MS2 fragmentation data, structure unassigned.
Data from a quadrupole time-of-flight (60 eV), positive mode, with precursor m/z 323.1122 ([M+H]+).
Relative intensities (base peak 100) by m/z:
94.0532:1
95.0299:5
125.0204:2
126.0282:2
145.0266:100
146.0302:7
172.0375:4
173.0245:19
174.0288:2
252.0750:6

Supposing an [M+H]+ ion, M works out to 323.1122 - 1.0073 = 322.1049 Da.
Even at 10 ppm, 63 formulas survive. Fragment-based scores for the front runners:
C10H11FN10O2 -0.4 ppm, 100%
C10H19FN6OS2 +1.1 ppm, 100%
C15H13F3N4O +2.4 ppm, 100%
The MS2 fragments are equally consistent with C15H13F3N4O and with C10H11FN10O2; C15H13F3N4O is the formula (+2.4 ppm, RDBE 10).
Fragments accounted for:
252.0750 C12H9F3N3+, loss of C3H5NO
172.0375 C8H5F3N+, loss of C7H9N3O
145.0266 C7H4F3+, loss of C8H10N4O
Fragmentation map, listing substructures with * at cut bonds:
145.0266 *c1cccc(C(F)(F)F)c1
All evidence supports C15H13F3N4O with the connectivity Cc1cc(NC(=O)c2cccc(C(F)(F)F)c2)nn1CCC#N.
